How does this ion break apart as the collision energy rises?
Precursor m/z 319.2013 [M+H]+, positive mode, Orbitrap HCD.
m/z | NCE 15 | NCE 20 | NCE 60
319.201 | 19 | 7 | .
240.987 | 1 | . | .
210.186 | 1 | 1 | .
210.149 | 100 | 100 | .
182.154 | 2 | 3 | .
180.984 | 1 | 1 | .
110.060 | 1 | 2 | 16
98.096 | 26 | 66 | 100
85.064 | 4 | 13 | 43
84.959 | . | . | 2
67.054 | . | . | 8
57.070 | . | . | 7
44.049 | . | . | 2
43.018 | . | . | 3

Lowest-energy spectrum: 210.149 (C12H20NO2+) on top. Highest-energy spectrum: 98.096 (C6H12N+) on top.
- Assigned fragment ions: 210.149 C12H20NO2+, 110.060 C6H8NO+, 98.096 C6H12N+, 85.064 C5H9O+
- Anyone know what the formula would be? C18H26N2O3
- Proposed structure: Cc1cnccc1OCC1CCN(C(=O)C2CCCCO2)CC1
